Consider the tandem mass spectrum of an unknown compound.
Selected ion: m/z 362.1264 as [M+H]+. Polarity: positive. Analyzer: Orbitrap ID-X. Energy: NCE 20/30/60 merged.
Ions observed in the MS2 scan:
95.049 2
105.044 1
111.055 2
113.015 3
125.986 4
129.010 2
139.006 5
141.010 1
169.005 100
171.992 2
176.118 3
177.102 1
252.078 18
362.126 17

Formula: C18H20ClN3O3
Smiles: COc1ccc(Cl)cc1C(=O)N1CCC(COc2ccc(C)nn2)C1
